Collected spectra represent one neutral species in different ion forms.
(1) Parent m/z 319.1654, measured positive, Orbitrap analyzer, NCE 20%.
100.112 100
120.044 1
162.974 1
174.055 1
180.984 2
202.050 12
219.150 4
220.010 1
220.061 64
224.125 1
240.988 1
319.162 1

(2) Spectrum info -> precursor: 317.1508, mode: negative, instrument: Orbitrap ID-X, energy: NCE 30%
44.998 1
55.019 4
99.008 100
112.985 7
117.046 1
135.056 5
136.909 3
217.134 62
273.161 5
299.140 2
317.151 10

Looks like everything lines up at 318.1581 from 319.1654 as [M+H]+, 318.1581 from 317.1508 as [M-H]- neutral.
formula: C17H22N2O4
fragments: from the [M-H]- precursor, 273.161 C16H21N2O2-; 217.134 C13H17N2O-; 135.056 C7H7N2O-; 99.008 C4H3O3-; 55.019 C3H3O-
smiles: O=C(O)CCC(=O)Nc1ccccc1C(=O)N1CCCCCC1
